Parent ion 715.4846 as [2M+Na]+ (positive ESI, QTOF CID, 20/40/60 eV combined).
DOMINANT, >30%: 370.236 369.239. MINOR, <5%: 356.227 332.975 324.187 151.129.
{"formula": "C18H30N6O", "smiles": "CCc1nn(C)c(CC)c1CNC(=O)NC(C)c1cnn(C(C)C)c1"}
